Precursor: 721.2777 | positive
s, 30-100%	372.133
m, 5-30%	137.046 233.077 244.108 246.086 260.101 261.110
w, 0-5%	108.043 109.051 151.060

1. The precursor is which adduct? [2M+Na]+
2. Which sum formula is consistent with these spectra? C17H20FN3O4
3. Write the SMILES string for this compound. CCC(Oc1ccccc1F)C(=O)N1CC(O)CC1c1nc(C)no1
4. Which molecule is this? 2-(2-fluorophenoxy)-1-[(2R,4R)-4-hydroxy-2-(3-methyl-1,2,4-oxadiazol-5-yl)pyrrolidin-1-yl]butan-1-one
5. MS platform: Bruker timsTOF Pro 2
6. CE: 60 eV
7. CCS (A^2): 253.5
